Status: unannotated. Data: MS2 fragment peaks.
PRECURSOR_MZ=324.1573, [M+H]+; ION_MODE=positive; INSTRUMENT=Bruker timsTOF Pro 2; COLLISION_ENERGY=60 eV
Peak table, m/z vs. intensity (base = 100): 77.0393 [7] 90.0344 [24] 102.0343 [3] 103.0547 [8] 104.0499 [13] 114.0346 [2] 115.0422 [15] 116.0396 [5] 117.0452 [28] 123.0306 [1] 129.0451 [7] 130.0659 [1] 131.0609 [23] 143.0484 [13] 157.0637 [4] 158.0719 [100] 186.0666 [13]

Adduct [M+H]+ -> M = 324.1573 - 1.0073 = 323.1500 Da
Within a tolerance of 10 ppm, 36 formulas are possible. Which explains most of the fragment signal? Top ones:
C16H17N7O +1.7 ppm, 94%
C13H18FN7O2 -1.8 ppm, 96%
C14H22N5O2P -3.4 ppm, 97%
C13H21N7OS -8.7 ppm, 94%
Tied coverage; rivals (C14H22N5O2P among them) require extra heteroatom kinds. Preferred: C16H17N7O, +1.7 ppm, RDBE 12.
MS2 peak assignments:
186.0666 C10H8N3O+, loss of C6H10N4
158.0719 C9H8N3+, loss of C7H10N4O
129.0451 C8H5N2+, loss of C8H13N5O
104.0499 C7H6N+, loss of C9H12N6O
102.0343 C7H4N+, loss of C9H14N6O
90.0344 C6H4N+, loss of C10H14N6O
77.0393 C6H5+, loss of C10H13N7O; phenyl
Bond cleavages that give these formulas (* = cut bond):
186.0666 *C(=O)c1ccc(-c2ncn(C)n2)cc1
158.0719 *c1ccc(-c2ncn(C)n2)cc1
77.0393 *c1ccc(*)cc1
Note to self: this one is Cn1cnc(-c2ccc(C(=O)Nc3nnc4n3CCCC4)cc2)n1, C16H17N7O.
Isomers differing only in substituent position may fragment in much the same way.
